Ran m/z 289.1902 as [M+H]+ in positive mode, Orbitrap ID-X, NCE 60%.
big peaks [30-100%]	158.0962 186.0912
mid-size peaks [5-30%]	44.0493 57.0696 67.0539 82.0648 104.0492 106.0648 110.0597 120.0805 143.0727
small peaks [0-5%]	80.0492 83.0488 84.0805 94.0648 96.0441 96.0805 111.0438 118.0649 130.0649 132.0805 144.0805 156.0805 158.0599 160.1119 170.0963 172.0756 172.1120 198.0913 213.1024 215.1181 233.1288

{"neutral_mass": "288.1838", "precursor_ion": "C17H25N2O2+", "fragments": "186.0912 C12H12NO+; 158.0962 C11H12N+; 106.0648 C7H8N+; 104.0492 C7H6N+; 44.0493 C2H6N+", "diagnostic_ions": "57.0696 = butyl cation", "formula": "C17H24N2O2", "rdbe": "7", "groups": "ester; secondary amine; aniline nitrogen; benzene ring; pyrrolidine", "smiles": "CC(C)(C)OC(=O)C12CNCC1CN(c1ccccc1)C2"}
